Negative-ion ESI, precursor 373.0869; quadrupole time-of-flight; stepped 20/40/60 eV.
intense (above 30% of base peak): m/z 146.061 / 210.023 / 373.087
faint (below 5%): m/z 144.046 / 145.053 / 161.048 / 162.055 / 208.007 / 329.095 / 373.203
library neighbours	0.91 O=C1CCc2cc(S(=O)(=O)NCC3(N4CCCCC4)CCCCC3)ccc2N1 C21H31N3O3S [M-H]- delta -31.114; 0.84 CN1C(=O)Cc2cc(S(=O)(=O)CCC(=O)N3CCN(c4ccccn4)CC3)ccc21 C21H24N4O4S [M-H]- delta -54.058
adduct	[M-H]-
formula	C18H18N2O5S
fragments	210.023 C9H8NO3S-, 146.061 C9H8NO-
groups	carboxylic acid; lactam; aniline nitrogen; sulfonamide; benzene ring
smiles	CCc1ccc(C(=O)O)cc1NS(=O)(=O)c1ccc2c(c1)CCC(=O)N2
